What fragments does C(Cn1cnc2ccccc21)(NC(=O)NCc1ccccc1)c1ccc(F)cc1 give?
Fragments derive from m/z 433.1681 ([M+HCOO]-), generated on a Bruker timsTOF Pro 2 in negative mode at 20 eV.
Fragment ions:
117.046:629 269.110:109 387.163:999
